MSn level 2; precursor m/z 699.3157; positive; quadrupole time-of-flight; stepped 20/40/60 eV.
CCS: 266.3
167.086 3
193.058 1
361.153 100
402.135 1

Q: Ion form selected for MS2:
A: [2M+Na]+
Q: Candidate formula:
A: C20H22N2O3
Q: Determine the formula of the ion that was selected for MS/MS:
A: C40H44N4NaO6+
Q: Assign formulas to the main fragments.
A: 361.153 C20H22N2NaO3+
Q: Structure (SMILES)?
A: O=C(COC(c1ccccc1)c1ccccc1)NC1CCCNC1=O
